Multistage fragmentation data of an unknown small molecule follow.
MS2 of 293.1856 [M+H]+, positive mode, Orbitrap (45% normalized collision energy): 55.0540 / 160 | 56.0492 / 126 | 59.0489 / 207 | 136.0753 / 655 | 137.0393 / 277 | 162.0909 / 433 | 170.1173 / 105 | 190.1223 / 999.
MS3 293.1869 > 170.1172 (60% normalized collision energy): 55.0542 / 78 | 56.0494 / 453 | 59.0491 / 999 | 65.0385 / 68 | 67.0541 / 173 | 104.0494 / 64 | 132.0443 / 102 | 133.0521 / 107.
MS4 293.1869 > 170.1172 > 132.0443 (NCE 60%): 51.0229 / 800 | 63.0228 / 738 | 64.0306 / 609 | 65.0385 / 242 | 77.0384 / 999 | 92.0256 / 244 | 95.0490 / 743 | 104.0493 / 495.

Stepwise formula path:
C16H25N2O3+ -(C7H9NO)-> C9H16NO2+ -(CH10O)-> C8H6NO+
Question: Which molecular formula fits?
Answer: C16H24N2O3
Question: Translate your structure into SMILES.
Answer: COc1ccccc1N1CCC(NC(=O)C(C)OC)CC1
